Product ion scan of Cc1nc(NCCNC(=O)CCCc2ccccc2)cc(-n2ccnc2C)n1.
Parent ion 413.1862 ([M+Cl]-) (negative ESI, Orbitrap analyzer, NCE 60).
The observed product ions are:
- 58.029 | 38
- 81.045 | 41
- 188.093 | 849
- 202.109 | 70
- 231.135 | 1000
